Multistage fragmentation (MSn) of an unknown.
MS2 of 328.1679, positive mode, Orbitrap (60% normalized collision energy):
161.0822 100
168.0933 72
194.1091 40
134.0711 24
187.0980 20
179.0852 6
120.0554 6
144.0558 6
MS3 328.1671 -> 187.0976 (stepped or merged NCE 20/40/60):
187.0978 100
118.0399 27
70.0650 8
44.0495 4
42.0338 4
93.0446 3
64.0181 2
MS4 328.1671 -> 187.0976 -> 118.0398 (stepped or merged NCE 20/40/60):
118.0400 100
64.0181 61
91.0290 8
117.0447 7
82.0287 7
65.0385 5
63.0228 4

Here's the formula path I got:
C16H19FN7+ -(C6H8FN3)-> C10H11N4+ -(C4H7N)-> C6H4N3+
Adduct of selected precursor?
[M+H]+
Elemental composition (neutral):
C16H18FN7
Top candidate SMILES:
CCc1ncnc(N2CCN(c3ncnc4cc[nH]c34)CC2)c1F
